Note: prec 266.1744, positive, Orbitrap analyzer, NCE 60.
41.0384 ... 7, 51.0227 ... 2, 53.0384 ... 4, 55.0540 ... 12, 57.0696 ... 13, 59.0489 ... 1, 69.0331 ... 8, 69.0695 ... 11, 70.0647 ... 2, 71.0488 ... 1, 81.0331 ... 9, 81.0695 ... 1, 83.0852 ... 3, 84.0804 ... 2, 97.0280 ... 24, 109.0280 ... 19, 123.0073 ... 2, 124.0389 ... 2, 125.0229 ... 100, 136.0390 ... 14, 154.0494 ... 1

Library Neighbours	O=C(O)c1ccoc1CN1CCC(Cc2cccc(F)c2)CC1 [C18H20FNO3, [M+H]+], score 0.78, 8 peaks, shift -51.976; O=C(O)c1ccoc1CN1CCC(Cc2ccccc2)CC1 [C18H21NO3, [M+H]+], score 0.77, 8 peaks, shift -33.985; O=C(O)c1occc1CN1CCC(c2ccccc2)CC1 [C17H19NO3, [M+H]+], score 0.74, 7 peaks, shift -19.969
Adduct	[M+H]+
Formula	C15H23NO3
Precursor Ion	C15H24NO3+
Fragments	136.0390 C7H6NO2+, 125.0229 C6H5O3+, 109.0280 C6H5O2+, 97.0280 C5H5O2+, 81.0331 C5H5O+, 69.0695 C5H9+, 57.0696 C4H9+, 55.0540 C4H7+
Smiles	CC(C)(C)CC1CCCN1Cc1ccoc1C(=O)O
